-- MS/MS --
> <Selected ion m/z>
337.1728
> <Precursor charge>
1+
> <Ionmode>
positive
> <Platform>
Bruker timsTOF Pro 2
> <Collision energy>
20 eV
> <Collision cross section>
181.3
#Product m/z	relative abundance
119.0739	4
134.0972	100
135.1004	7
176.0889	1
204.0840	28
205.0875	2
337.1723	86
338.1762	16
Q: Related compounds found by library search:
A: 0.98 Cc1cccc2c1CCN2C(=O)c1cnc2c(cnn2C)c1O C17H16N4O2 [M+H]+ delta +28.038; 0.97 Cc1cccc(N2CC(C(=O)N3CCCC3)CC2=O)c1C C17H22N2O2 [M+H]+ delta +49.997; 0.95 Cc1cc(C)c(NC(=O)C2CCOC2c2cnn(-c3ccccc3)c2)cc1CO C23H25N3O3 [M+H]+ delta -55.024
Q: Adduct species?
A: [M+H]+
Q: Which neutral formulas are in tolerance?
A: C13H28N4O2S2 (+0.5 ppm), C18H22F2N2O2 (+1.8 ppm), C16H30FO2PS (-9.8 ppm); 40 CHNOPSFCl formulas within 10 ppm
Q: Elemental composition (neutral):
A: C18H22F2N2O2
Q: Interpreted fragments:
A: 204.0840 C9H12F2NO2+
Q: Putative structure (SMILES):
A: O=C(C1CC(=O)N(c2ccccc2CC)C1)N1CC(CC(F)F)C1
